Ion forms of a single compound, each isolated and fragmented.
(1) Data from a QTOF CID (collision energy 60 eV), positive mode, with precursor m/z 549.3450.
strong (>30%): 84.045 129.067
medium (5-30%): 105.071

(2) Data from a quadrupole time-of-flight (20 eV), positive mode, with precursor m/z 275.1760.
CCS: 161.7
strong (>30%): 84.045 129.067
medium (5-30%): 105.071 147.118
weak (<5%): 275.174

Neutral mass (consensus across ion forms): 274.1689 from 549.3450 as [2M+H]+; 274.1687 from 275.1760 as [M+H]+
{"formula": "C16H22N2O2", "fragments": "from the [M+H]+ precursor, 147.118 C11H15+, 129.067 C5H9N2O2+, 105.071 C8H9+, 84.045 C4H6NO+", "smiles": "Cc1ccccc1CC(C)(C)NC(=O)C1CCC(=O)N1"}
